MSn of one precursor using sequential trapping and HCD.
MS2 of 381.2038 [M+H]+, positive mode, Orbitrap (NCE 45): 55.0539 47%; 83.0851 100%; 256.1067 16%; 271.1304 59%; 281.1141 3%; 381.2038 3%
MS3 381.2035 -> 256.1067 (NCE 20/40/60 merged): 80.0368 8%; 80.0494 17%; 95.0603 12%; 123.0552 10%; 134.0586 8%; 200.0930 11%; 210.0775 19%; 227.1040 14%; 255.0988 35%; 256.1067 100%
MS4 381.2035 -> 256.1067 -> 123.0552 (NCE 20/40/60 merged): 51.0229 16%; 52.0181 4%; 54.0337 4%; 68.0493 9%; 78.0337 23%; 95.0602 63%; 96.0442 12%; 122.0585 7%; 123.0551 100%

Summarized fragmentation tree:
C20H25N6O2+ -(C8H13O)-> C12H12N6O+
{"formula": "C20H24N6O2", "smiles": "C1(C(=O)Nc2cc(Nc3ncnc4c3cnn4C)ccc2OC)CCCCC1"}
